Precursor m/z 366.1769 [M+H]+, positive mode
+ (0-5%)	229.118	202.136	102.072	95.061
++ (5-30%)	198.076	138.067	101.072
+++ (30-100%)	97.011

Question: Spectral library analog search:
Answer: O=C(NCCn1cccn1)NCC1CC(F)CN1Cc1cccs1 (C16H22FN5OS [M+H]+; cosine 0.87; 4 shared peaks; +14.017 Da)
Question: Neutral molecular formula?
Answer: C17H24FN5OS
Question: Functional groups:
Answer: tertiary amine, urea, pyrrolidine, thiophene, pyrazole
Question: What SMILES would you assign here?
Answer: C(C1CC(F)CN1Cc1cccs1)N(C)C(=O)NCCn1cccn1
Question: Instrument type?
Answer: Bruker timsTOF Pro 2
Question: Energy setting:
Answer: 40 eV
